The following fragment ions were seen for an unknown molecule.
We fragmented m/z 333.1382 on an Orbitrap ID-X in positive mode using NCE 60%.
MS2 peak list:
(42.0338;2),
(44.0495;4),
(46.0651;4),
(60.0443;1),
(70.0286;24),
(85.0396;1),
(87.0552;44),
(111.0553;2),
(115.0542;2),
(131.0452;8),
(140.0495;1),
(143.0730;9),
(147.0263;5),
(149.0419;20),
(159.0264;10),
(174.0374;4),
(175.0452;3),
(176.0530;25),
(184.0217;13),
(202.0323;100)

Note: [M+H]+ assumed; M = 333.1382 - 1.0073 = 332.1309 Da.
32 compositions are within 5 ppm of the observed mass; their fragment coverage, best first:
C16H20N4O2S +0.7 ppm, 97%
C10H19F3N4O5 +0.5 ppm, 88%
C8H22ClFN8OS -0.2 ppm, 82%
C9H23ClFN6O2P +5.0 ppm, 71%
Peak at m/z 149.0419: consistent with C9H9S+ from C16H20N4O2S, impossible for C10H19F3N4O5.
Taking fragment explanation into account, C16H20N4O2S ranks highest (+0.7 ppm; RDBE 9).
Identify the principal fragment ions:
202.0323 C11H8NOS+, loss of C5H13N3O
176.0530 C10H10NS+, loss of C6H11N3O2
149.0419 C9H9S+, loss of C7H12N4O2
87.0552 C3H7N2O+, loss of C13H14N2OS
70.0286 C3H4NO+, loss of C13H17N3OS
Pretty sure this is CN(C)C(CNC(=O)N1CCNC1=O)c1csc2ccccc12 - formula checks out as C16H20N4O2S.
